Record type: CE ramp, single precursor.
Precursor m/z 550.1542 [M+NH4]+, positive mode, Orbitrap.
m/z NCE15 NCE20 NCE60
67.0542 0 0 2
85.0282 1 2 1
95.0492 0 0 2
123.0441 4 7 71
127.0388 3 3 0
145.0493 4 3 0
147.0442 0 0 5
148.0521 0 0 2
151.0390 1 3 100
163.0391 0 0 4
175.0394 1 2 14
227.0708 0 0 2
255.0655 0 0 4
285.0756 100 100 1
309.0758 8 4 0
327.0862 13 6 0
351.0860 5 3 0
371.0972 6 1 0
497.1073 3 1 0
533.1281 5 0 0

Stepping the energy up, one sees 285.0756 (C16H13O5+) lose its lead to 151.0390 (C8H7O3+).
FRAGMENTS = 327.0862 C18H15O6+, 285.0756 C16H13O5+, 175.0394 C10H7O3+, 151.0390 C8H7O3+, 123.0441 C7H7O2+
FORMULA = C25H24O13
CLASS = Phenylpropanoids and polyketides > Isoflavonoids > Furanoisoflavonoids
NAME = (-)-Maackiain-3-O-glucosyl-6''-O-malonate
SMILES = O=C(O)CC(=O)OCC1OC(Oc2ccc3c(c2)OCC2c4cc5c(cc4OC32)OCO5)C(O)C(O)C1O
